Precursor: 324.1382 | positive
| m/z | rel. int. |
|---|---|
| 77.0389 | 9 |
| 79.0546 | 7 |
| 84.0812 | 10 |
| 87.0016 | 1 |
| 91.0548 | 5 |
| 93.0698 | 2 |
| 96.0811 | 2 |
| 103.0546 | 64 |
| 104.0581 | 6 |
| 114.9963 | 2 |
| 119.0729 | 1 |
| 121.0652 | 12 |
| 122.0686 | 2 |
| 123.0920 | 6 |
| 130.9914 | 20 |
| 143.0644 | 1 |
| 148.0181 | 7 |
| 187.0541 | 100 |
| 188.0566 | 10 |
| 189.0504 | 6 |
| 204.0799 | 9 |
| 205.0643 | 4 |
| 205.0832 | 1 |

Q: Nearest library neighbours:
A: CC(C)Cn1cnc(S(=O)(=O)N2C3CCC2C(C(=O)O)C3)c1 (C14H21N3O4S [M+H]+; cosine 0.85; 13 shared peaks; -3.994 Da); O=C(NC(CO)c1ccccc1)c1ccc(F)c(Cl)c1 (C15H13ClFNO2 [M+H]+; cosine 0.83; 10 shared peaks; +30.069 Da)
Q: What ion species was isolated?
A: [M+H]+
Q: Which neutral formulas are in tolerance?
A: C15H21N3O3S (+1.7 ppm), C13H23F2N3S2 (+2.4 ppm), C13H23FNO5P (+3.5 ppm), C12H20ClF2N5O (-4.7 ppm), C12H19F2N3O5 (+5.1 ppm); 41 CHNOPSFCl formulas within 10 ppm
Q: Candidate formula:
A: C15H21N3O3S
Q: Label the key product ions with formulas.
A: 130.9914 C3H3N2O2S+, 121.0652 C8H9O+, 103.0546 C8H7+
Q: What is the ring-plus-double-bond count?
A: 7
Q: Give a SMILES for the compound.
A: CC(C)Cn1cnc(S(=O)(=O)NC(CO)c2ccccc2)c1
Q: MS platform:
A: Bruker timsTOF Pro 2
Q: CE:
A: 40 eV
Q: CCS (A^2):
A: 178.6
